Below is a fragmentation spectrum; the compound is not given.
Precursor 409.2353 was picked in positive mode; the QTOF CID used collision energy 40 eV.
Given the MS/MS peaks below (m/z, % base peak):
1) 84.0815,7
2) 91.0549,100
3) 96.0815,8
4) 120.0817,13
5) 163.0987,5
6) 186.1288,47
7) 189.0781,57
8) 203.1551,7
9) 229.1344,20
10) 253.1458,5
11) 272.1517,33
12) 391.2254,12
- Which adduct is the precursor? [M+H]+
- Proposed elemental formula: C22H28N6O2
- What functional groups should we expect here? alcohol, tertiary amine, urea, benzene ring, pyridine, piperidine, pyrazole
- Connectivity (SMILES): Cc1nn(C)c2ncc(NC(=O)NCC3(O)CCN(Cc4ccccc4)CC3)cc12
